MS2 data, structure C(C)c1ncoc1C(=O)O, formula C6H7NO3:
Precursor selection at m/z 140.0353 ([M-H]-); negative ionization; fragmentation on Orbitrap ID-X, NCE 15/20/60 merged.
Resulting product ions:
96.0449 100
69.0340 14
52.0188 8
140.0347 7
41.0028 6
